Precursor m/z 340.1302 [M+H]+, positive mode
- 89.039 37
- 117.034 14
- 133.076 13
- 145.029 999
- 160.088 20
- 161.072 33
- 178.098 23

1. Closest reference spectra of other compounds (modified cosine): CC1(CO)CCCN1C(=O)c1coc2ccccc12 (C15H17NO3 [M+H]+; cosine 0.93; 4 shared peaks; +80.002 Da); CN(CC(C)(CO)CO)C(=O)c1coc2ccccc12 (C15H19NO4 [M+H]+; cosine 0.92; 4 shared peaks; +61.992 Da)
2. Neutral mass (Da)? 339.1219
3. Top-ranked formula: C18H17N3O4
4. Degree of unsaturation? 12
5. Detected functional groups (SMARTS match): carboxylic acid; amide; benzene ring; piperidine; furan; pyrazole
6. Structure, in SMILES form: O=C(O)c1cn[nH]c1C1CCCCN1C(=O)c1coc2ccccc12
7. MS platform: Bruker timsTOF Pro 2
8. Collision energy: 40 eV
9. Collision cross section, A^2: 176.7
